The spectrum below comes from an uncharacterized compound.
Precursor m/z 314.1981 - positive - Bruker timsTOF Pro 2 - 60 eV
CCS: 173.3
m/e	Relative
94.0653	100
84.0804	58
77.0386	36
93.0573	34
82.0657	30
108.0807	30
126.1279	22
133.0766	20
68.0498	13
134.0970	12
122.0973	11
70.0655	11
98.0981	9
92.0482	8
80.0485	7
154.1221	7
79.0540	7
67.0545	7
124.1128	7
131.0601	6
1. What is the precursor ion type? [M+H]+
2. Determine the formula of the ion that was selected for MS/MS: C17H24N5O+
3. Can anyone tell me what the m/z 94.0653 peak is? C6H8N+
4. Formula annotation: C17H23N5O
5. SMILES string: C(C)CN1CCC(C(=O)Nc2ccccc2-n2ccnn2)CC1
